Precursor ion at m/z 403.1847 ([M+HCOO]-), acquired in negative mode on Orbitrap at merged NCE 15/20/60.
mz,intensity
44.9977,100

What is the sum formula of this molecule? C18H25F3N2O2
Structure, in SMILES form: c1c(C(C)CCNC(=O)N2CC(C(C)(C)O)C2)cccc1C(F)(F)F
